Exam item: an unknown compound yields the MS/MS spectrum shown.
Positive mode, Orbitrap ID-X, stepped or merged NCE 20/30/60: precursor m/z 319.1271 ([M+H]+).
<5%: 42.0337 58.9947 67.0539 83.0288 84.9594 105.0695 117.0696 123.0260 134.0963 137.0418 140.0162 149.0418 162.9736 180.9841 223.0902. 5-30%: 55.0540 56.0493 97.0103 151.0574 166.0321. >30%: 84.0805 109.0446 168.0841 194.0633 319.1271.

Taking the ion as [M+H]+, the neutral mass is 319.1271 - 1.0073 = 318.1198 Da.
26 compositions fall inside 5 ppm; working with C17H19FN2OS (-1.2 ppm; RDBE 9).
Main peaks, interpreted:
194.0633 C10H12NOS+, loss of C7H8FN
168.0841 C9H14NS+, loss of C8H6FNO
109.0446 C7H6F+, loss of C10H14N2OS; fluorobenzyl
84.0805 C5H10N+, loss of C12H10FNOS; tetrahydropyridinium (piperidine type)
56.0493 C3H6N+, loss of C14H14FNOS
Each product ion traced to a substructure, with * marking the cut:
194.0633 *C(=O)N1CCC(c2cccs2)CC1
168.0841 *N1CCC(c2cccs2)CC1
109.0446 *Cc1ccc(F)cc1
84.0805 *C1CCN(*)CC1
Note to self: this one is O=C(NCc1ccc(F)cc1)N1CCC(c2cccs2)CC1, C17H19FN2OS.
